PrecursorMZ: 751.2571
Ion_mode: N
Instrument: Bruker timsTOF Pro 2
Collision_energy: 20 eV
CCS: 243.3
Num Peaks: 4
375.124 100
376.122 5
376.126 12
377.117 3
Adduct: [2M-H]-
Formula: C16H20N6O3S
